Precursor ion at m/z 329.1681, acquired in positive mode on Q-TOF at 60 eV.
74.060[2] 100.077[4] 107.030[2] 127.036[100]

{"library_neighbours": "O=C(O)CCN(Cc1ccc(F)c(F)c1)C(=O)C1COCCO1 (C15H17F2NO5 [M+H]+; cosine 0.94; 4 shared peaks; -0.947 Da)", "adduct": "[M+H]+", "formula": "C16H22F2N2O3", "fragments": "127.036 C7H5F2+; 100.077 C5H10NO+", "diagnostic_ions": "100.077 = methylene-morpholinium", "name": "N-[1-(2,4-difluorophenyl)propyl]-2-(methoxymethyl)morpholine-4-carboxamide", "smiles": "CCC(NC(=O)N1CCOC(COC)C1)c1ccc(F)cc1F"}
